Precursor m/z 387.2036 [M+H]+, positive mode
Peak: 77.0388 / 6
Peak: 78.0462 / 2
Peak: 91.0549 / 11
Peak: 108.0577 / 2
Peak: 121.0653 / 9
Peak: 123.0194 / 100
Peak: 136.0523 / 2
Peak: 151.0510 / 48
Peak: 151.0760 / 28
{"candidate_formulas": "C20H26N4O4 (+2.4 ppm), C16H28FN6O2P (-8.3 ppm), C13H31N4O7P (+8.5 ppm), C12H27FN6O7 (+9.8 ppm); 79 CHNOPSFCl formulas within 10 ppm", "formula": "C20H26N4O4", "diagnostic_ions": "91.0549 = benzyl/tropylium, 77.0388 = phenyl", "smiles": "COc1cc(CN2CCC(NC(=O)c3cnn4c3OCCC4)C2)cc(OC)c1", "instrument": "Bruker timsTOF Pro 2", "collision_energy": "60 eV", "ccs": "199.8"}
